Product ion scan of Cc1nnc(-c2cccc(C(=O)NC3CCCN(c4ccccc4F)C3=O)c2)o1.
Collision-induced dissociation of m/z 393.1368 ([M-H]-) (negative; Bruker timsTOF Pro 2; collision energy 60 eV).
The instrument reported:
Large [>30%]	110.0427 [C6H5FN-], 159.0577
Medium [5-30%]	90.0356, 102.0366, 103.0426, 117.0440 [C7H5N2-], 118.0299 [C7H4NO-]
